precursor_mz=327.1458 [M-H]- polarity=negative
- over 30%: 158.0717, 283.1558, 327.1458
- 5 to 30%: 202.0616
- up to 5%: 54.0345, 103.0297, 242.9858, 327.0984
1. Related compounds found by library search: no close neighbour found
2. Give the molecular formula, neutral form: C17H20N4O3
3. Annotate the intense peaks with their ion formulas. 283.1558 C16H19N4O-; 202.0616 C10H8N3O2-; 158.0717 C9H8N3-
4. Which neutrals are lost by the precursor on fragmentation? CO2 (carbon dioxide) to 283.1558
5. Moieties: carboxylic acid; amide; pyridine; piperidine; pyrazole
6. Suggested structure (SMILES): Cn1nc(-c2ccncc2)cc1C(=O)N1CCCCC1CC(=O)O
7. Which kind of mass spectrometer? Orbitrap ID-X
8. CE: NCE 20%
